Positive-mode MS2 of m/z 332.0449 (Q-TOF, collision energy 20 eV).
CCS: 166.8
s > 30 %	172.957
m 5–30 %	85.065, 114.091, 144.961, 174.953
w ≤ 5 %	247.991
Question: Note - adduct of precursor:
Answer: [M+H]+
Question: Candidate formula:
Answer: C14H15Cl2NO4
Question: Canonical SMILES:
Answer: O=C(O)CN(C(=O)c1cccc(Cl)c1Cl)C1CCOCC1
